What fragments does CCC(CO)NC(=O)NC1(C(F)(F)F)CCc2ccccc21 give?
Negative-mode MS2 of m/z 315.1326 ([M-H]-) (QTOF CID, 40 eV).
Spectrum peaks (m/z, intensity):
68.997:50 (CF3-)
114.055:100 (C5H8NO2-)
128.049:3 (C9H6N-)
130.067:65 (C9H8N-)
